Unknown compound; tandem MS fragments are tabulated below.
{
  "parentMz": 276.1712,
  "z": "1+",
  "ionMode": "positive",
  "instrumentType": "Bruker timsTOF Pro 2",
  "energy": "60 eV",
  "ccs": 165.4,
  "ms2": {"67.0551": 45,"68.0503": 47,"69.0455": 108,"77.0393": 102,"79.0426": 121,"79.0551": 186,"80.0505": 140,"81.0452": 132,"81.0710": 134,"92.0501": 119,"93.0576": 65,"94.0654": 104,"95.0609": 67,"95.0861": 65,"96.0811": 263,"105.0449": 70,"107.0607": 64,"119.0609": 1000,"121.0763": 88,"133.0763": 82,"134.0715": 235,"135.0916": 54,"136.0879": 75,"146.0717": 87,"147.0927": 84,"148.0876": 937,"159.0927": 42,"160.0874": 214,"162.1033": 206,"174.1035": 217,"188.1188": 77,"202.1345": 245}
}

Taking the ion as [M+H]+, the neutral mass is 276.1712 - 1.0073 = 275.1639 Da.
8 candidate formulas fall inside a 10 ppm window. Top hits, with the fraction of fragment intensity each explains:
C8H21N9S -0.5 ppm, 29%
C15H21N3O2 +2.0 ppm, 93%
C12H22FN3O3 -2.2 ppm, 26%
C8H18FN9O +7.6 ppm, 54%
Taking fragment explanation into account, C15H21N3O2 ranks highest (+2.0 ppm; RDBE 7).
My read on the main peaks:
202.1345 C12H16N3+, loss of C3H6O2 (methyl acetate or propionic acid)
174.1035 C10H12N3+, loss of C5H10O2
162.1033 C9H12N3+, loss of C6H10O2
160.0874 C9H10N3+, loss of C6H12O2
148.0876 C8H10N3+, loss of C7H12O2
134.0715 C7H8N3+, loss of C8H14O2
119.0609 C7H7N2+, loss of C8H15NO2
96.0811 C6H10N+, loss of C9H12N2O2
79.0551 C6H7+, loss of C9H15N3O2
Formula C15H21N3O2 - structure O=C(O)CCC1CCCN(c2ccnc(C3CC3)n2)C1.
